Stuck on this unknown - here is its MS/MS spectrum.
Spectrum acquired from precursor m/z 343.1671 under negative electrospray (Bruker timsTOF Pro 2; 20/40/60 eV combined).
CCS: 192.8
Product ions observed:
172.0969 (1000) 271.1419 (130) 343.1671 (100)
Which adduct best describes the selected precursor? [M-H]-
Q: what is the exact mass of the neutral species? 344.1736
Assign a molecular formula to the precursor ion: C19H23N2O4-
What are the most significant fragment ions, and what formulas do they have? 271.1419 C16H19N2O2-, 172.0969 C8H14NO3-
Propose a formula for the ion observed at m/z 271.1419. C16H19N2O2-
Neutral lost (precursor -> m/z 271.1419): C3H4O2
Which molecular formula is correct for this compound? C19H24N2O4
Total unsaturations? 9
Does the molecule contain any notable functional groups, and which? carboxylic acid; amide; benzene ring; indole
Structural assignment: Cn1cc(CC(=O)N(CCC(=O)O)CC2CCCO2)c2ccccc21
